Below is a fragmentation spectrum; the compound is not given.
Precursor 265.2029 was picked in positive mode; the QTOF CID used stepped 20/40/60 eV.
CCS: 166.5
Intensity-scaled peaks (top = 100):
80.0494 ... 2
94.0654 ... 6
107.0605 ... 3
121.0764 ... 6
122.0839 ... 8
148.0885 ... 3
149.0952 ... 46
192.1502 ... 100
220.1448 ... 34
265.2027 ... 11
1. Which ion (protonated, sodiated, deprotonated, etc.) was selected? [M+H]+
2. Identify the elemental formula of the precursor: C14H25N4O+
3. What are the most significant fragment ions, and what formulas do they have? 220.1448 C12H18N3O+; 192.1502 C11H18N3+; 148.0885 C8H10N3+; 122.0839 C7H10N2+; 121.0764 C7H9N2+
4. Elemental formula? C14H24N4O
5. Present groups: amide; aniline nitrogen; pyrimidine
6. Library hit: 2-{[4,6-dimethyl-5-(2-methylpropyl)pyrimidin-2-yl]amino}-N-ethylacetamide
7. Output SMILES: CCNC(=O)CNc1nc(C)c(CC(C)C)c(C)n1
